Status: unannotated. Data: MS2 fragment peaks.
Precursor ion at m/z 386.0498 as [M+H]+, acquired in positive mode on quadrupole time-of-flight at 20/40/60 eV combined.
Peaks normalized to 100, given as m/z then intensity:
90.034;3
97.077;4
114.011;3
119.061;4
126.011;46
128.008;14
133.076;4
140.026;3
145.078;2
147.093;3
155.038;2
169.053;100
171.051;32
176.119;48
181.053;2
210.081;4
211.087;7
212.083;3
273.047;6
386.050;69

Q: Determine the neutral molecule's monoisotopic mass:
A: 385.0419
Q: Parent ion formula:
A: C16H18Cl2N3O2S+
Q: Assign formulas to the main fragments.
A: 273.047 C11H14ClN2O2S+, 176.119 C10H14N3+, 169.053 C8H10ClN2+, 133.076 C8H9N2+, 126.011 C6H5ClN+, 119.061 C7H7N2+, 97.077 C5H9N2+, 90.034 C6H4N+
Q: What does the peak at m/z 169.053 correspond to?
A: C8H10ClN2+
Q: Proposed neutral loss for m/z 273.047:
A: C5H4ClN
Q: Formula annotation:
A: C16H17Cl2N3O2S
Q: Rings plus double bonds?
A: 9
Q: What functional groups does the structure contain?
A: tertiary amine, sulfonamide, benzene ring, pyridine, piperazine, aryl chloride
Q: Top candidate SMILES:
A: N1(S(=O)(=O)c2ccccc2Cl)CCN(Cc2ccncc2Cl)CC1
Q: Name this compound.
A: 1-(2-chlorobenzenesulfonyl)-4-[(3-chloropyridin-4-yl)methyl]piperazine
